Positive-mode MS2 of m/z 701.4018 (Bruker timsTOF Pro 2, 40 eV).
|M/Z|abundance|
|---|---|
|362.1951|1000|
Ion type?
[2M+Na]+
What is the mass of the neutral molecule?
339.2059
Empirical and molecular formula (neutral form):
C19H25N5O
Precursor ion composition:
C38H50N10NaO2+
Formula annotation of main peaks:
362.1951 C19H25N5NaO+
